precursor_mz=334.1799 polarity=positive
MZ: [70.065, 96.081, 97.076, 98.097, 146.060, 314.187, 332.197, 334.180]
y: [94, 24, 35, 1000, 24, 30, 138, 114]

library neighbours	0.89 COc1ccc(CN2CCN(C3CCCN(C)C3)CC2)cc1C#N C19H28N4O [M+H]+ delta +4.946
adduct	[M+H]+
formula	C17H24ClN5
fragments	98.097 C6H12N+; 97.076 C5H9N2+; 70.065 C4H8N+
rdbe	8
smiles	Cc1c(Cl)cnc(N2CCN(C3CCCN(C)C3)CC2)c1C#N
name	5-chloro-4-methyl-2-[4-(1-methylpiperidin-3-yl)piperazin-1-yl]pyridine-3-carbonitrile
instrument	Bruker timsTOF Pro 2
collision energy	stepped 20/40/60 eV
ccs	180.8
